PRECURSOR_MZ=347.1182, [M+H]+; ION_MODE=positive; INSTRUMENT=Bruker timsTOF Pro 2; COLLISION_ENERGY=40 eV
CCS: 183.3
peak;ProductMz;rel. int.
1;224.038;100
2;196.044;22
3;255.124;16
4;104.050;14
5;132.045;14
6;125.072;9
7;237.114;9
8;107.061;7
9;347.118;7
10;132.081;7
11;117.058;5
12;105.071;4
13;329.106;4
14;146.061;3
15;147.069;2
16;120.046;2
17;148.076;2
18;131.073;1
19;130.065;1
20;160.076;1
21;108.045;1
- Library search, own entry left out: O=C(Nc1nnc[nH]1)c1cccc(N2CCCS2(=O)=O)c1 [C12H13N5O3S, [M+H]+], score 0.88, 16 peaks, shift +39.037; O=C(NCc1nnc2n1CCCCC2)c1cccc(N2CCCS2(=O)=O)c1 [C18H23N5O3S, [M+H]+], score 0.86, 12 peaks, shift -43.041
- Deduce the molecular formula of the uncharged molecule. C16H18N4O3S
- Degrees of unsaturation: 10
- Canonical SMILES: c1ccc(N2CCCS2(=O)=O)cc1C(=O)Nc1nc(C)cc(C)n1
